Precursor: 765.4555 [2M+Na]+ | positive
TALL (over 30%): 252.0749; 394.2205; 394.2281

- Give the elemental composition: C20H29N5O2
- Ring/double-bond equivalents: 9
- List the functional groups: tertiary amine, urea, benzene ring, piperidine
- Annotated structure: c1ccccc1-c1noc(C(C)CNC(=O)N2CCC(CN(C)C)CC2)n1
- Instrument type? Bruker timsTOF Pro 2
- CE: 60 eV
- Collision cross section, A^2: 273.2
